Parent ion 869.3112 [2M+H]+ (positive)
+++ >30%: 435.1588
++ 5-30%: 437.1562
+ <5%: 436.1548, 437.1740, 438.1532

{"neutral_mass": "434.1512", "formula": "C21H26N2O6S", "instrument": "Bruker timsTOF Pro 2", "collision_energy": "20 eV", "ccs": "278.4"}
